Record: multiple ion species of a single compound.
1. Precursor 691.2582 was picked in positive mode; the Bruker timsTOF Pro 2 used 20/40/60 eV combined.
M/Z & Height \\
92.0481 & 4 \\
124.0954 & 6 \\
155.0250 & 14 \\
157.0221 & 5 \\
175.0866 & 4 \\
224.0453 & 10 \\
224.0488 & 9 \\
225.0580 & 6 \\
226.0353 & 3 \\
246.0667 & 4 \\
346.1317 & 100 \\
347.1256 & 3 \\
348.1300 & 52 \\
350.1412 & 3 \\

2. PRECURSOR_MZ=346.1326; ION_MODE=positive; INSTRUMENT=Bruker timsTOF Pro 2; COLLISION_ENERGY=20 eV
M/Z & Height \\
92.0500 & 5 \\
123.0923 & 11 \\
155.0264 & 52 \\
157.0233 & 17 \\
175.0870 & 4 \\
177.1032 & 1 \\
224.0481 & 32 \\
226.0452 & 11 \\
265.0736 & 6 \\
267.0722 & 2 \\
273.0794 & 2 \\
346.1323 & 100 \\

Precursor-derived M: 345.1255 from 691.2582 as [2M+H]+, 345.1253 from 346.1326 as [M+H]+.
1. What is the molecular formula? C18H20ClN3O2
2. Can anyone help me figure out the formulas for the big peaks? from the [M+H]+ precursor, 265.0736 C13H14ClN2O2+, 224.0481 C11H11ClNO2+, 155.0264 C8H8ClO+, 123.0923 C7H11N2+, 92.0500 C6H6N+
3. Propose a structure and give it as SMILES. COc1ccc(Cl)c(CNC2CC(=O)N(C)C2c2cccnc2)c1
